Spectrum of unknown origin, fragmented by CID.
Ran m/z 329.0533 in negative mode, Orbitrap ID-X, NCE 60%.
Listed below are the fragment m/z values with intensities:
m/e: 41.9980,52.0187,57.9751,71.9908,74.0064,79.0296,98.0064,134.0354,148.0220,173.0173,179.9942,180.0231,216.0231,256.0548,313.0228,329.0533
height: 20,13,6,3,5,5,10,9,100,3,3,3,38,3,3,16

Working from [M-H]-: M = 329.0533 + 1.0073 = 330.0606 Da.
The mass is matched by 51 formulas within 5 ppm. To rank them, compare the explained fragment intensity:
C15H14N4OS2 -1.0 ppm, 100%
C9H13F3N4O4S -1.2 ppm, 99%
C12H12F2N4O3S +2.3 ppm, 97%
C14H16ClFN2O2S +0.2 ppm, 93%
C13H16FN2O3PS +0.8 ppm, 93%
Taking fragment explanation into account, C15H14N4OS2 ranks highest (-1.0 ppm; RDBE 11).
Subformula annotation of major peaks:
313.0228 C14H9N4OS2-, loss of CH4
148.0220 C8H6NS-, loss of C7H7N3OS
134.0354 C6H4N3O-, loss of C9H9NS2
79.0296 C4H3N2-, loss of C11H10N2OS2
41.9980 CNO-, loss of C14H13N3S2; cyanate
The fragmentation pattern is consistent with Cc1nc2ccc(C(=O)Nc3c4c(nn3C)CSC4)cc2s1, formula C15H14N4OS2.
